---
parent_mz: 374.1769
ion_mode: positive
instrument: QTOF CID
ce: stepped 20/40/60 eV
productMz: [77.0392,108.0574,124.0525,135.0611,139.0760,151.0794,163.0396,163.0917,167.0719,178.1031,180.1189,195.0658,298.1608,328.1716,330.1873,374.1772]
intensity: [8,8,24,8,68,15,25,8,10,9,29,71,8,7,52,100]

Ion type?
[M+H]+
Formulas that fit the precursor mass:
C21H24FNO4 (+1.8 ppm), C10H24FN7O7 (-6.7 ppm), C11H28N5O7P (-8.1 ppm), C12H28ClN5O6 (-8.5 ppm), C9H21F6N7O2 (+9.5 ppm); 68 CHNOPSFCl formulas within 10 ppm
Which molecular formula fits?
C21H24FNO4
Neutral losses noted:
CO2 (carbon dioxide) to 330.1873
Does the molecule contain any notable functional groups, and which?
carboxylic acid; methoxy; tertiary amine; benzene ring; aryl fluoride
Q: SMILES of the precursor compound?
COc1cc(OC)cc(C(C(=O)O)N2CCc3ccc(F)cc3C(C)C2)c1
